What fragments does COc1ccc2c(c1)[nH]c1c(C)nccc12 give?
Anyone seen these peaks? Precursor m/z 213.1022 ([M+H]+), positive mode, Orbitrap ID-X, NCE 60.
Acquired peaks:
144.0808:3 155.0603:2[C10H7N2+] 169.0762:19[C11H9N2+] 170.0839:100[C11H10N2+] 198.0789:17[C12H10N2O+]
